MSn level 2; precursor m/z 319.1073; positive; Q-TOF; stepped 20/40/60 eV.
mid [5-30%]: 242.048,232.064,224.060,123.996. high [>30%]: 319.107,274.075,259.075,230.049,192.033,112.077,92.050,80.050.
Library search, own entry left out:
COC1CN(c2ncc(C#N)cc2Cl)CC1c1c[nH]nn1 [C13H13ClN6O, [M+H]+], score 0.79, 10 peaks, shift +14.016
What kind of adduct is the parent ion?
[M+H]+
Neutral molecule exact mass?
318.0996
Proposed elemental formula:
C14H15ClN6O
Precursor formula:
C14H16ClN6O+
The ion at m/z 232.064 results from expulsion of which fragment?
C2H5N3O
Any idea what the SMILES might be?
COC1CN(c2ncc(Cl)c(C)c2C#N)CC1c1c[nH]nn1
